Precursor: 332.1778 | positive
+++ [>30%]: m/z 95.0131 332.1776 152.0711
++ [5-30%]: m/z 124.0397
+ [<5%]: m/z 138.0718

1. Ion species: [M+H]+
2. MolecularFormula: C18H22FN3O2
3. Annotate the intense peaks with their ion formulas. 152.0711 C8H10NO2+, 124.0397 C6H6NO2+, 95.0131 C5H3O2+
4. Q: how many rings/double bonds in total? 9
5. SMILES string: O=C(NCCCN1CCN(c2ccccc2F)CC1)c1ccco1
6. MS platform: Bruker timsTOF Pro 2
7. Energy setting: 20/40/60 eV combined
8. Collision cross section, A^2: 178.4
